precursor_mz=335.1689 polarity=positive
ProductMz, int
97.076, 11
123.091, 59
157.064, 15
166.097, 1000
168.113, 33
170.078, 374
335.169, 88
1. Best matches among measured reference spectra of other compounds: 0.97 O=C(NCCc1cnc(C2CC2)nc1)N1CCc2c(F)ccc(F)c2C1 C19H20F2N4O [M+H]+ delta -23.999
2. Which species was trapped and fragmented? [M+H]+
3. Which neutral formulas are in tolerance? C14H21F3N4O2 (-0.1 ppm), C12H26N6OS2 (+2.0 ppm), C9H22ClF3N8 (+2.4 ppm), C11H22F4N4O3 (-3.5 ppm); 19 CHNOPSFCl formulas within 5 ppm
4. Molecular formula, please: C14H21F3N4O2
5. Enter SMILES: c1(CC(C)NC(=O)N2CCC(O)(C(F)(F)F)CC2)cc(C)[nH]n1
6. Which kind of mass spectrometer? Orbitrap ID-X
7. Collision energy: 20% (normalized)
